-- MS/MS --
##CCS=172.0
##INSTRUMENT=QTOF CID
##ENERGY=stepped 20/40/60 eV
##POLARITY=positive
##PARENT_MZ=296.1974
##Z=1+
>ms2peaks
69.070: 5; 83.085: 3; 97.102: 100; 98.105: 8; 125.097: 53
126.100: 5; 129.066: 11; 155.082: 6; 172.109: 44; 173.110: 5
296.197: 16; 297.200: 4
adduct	[M+H]+
precursor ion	C15H26N3O3+
formula	C15H25N3O3
groups	amide, methoxy
smiles	COCCc1noc(C(C)NC(=O)CC2CCCCC2)n1
